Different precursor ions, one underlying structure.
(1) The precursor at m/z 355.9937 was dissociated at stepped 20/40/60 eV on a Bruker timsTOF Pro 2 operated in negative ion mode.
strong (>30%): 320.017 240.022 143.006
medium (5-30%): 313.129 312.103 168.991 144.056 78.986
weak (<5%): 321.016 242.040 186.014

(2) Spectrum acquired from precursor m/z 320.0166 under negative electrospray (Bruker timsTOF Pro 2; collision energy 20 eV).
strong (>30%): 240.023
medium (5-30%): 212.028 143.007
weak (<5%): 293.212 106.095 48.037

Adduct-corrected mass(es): 321.0243 from 355.9937 as [M+Cl]-, 321.0239 from 320.0166 as [M-H]-.
Question: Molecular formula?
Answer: C12H13ClFNO4S
Question: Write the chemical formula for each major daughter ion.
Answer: from the [M-H]- precursor, 240.023 C11H8ClFNO2-, 212.028 C10H8ClFNO-, 143.007 C7H5ClF-
Question: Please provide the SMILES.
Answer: O=C(Cc1ccc(Cl)c(F)c1)NC1CS(=O)(=O)CC1O
Question: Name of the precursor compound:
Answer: 2-(4-chloro-3-fluorophenyl)-N-[(3S,4S)-4-hydroxy-1,1-dioxo-1lambda6-thiolan-3-yl]acetamide
